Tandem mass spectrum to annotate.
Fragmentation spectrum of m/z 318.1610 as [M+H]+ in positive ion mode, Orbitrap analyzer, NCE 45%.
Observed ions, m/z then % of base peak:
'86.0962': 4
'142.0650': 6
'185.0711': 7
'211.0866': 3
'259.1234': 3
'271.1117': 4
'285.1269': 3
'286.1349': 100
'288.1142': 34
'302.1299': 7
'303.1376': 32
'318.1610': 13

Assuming [M+H]+, subtracting the adduct gives 318.1610 - 1.0073 = 317.1537 Da for the neutral.
Candidates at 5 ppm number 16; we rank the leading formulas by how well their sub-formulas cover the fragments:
C20H19N3O +2.9 ppm, 100%
C10H17F2N9O +4.1 ppm, 100%
C12H23N5O3S +4.9 ppm, 100%
Coverage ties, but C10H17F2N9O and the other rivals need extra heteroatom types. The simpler C20H19N3O is right (+2.9 ppm; RDBE 13).
Interpreting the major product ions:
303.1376 C19H17N3O+, loss of a methyl radical (CH3)
302.1299 C19H16N3O+, loss of CH4
288.1142 C18H14N3O+, loss of C2H6
286.1349 C19H16N3+, loss of methanol (CH4O)
285.1269 C19H15N3+, loss of CH5O
Bond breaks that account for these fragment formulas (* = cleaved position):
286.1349 *c1cc(=C2C=c3ccccc3=N2)[nH]c1=Cc1[nH]c(C)cc1C
285.1269 *c1cc(=C2C=c3ccccc3=N2)[nH]c1=Cc1[nH]c(C)cc1C
Compound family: Pyrroles / Substituted pyrroles
Top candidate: Obatoclax, C20H19N3O, SMILES COc1cc(=C2C=c3ccccc3=N2)[nH]c1=Cc1[nH]c(C)cc1C
